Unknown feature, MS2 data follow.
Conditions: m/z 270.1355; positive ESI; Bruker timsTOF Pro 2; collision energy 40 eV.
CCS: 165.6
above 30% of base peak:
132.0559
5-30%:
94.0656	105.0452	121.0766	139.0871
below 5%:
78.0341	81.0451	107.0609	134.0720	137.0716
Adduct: [M+H]+
Formula: C14H15N5O
Smiles: N#Cc1ccncc1NCC1CCOC1c1cn[nH]c1
